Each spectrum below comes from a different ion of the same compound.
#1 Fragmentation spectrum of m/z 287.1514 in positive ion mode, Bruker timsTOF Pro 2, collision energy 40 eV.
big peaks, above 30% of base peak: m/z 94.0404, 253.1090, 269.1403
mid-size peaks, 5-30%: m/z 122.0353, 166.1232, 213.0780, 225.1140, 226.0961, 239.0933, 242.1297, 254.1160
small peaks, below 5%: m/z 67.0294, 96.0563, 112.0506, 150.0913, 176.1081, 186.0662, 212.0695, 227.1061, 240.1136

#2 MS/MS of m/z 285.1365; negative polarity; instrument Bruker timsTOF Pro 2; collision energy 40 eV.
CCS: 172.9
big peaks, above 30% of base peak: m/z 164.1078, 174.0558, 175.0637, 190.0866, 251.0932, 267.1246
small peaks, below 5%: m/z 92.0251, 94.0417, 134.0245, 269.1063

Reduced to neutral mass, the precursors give 286.1441 from 287.1514 as [M+H]+; 286.1438 from 285.1365 as [M-H]-.
Formula: C15H18N4O2
Fragments: from the [M-H]- precursor, 267.1246 C15H15N4O-; 251.0932 C14H11N4O-; 190.0866 C11H12NO2-; 174.0558 C10H8NO2-; 164.1078 C10H14NO-
Name: 3-amino-N-(5-tert-butyl-2-hydroxyphenyl)pyrazine-2-carboxamide
Smiles: CC(C)(C)c1ccc(O)c(NC(=O)c2nccnc2N)c1
